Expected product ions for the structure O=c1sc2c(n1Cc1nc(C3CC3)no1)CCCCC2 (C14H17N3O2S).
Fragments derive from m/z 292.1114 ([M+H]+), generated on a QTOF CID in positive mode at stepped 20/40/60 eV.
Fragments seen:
n          m/z        I(rel)
================================
1          77.040     7.1
2          91.055     9.6
3          93.071     11.6
4          98.007     8.9
5          112.022    2.9
6          122.097    5.3
7          123.056    16.5
8          125.071    2.2
9          154.069    100.0
10         165.103    2.7
11         170.064    42.1
12         182.064    51.0
13         210.059    10.9
14         232.146    11.1
15         292.113    47.3
